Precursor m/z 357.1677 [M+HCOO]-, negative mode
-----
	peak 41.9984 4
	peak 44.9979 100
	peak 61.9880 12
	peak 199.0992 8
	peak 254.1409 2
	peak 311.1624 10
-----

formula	C16H20N6O
neutral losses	CH2O2 (formic acid from the adduct) to 311.1624
diagnostic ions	41.9984 = cyanate
smiles	n1ccc(-c2nc(C)c(C)c(N3CC(NC(=O)NC)C3)n2)cc1
name	1-{1-[5,6-dimethyl-2-(pyridin-4-yl)pyrimidin-4-yl]azetidin-3-yl}-3-methylurea
instrument	Orbitrap ID-X, MSn scans merged into one pseudo-MS2
collision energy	stepped or merged NCE 15/20/40/60
